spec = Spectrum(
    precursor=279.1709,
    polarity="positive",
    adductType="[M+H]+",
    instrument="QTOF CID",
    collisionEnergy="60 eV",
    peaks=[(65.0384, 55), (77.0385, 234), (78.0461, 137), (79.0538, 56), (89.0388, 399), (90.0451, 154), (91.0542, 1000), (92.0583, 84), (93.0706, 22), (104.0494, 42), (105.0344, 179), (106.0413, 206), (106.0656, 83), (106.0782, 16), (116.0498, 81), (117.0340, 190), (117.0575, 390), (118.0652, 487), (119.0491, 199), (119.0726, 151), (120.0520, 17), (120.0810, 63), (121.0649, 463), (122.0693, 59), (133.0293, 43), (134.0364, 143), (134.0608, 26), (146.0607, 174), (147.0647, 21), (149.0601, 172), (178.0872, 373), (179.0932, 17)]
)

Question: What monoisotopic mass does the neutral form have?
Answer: 278.1630
Question: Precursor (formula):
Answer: C15H23N2O3+
Question: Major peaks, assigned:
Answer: 178.0872 C10H12NO2+; 121.0649 C8H9O+; 118.0652 C8H8N+; 117.0575 C8H7N+; 106.0413 C7H6O+; 91.0542 C7H7+; 89.0388 C7H5+; 77.0385 C6H5+
Question: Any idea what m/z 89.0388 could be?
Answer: C7H5+
Question: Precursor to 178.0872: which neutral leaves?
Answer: C5H11NO
Question: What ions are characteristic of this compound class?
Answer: 105.0344 = benzoyl, 77.0385 = phenyl
Question: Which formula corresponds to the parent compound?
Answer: C15H22N2O3
Question: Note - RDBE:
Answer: 6
Question: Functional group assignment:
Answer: ester, amide, methoxy, aniline nitrogen, benzene ring
Question: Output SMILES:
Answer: COC(=O)c1ccc(C)c(NCC(=O)NC(C)(C)C)c1
Question: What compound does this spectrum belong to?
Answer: methyl 3-{[(tert-butylcarbamoyl)methyl]amino}-4-methylbenzoate
